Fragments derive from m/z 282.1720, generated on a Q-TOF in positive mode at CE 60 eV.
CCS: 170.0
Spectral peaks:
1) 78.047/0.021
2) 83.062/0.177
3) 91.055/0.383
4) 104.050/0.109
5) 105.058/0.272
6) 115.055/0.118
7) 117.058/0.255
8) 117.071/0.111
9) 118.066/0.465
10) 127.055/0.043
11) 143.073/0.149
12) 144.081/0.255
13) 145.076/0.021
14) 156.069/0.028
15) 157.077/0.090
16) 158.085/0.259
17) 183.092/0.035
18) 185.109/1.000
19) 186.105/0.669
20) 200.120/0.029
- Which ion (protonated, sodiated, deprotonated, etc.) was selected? [M+H]+
- Neutral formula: C16H19N5
- Key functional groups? secondary amine; benzene ring; imidazole
- Write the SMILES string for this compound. CC(NCc1ncc[nH]1)c1ccc(-n2ccnc2C)cc1
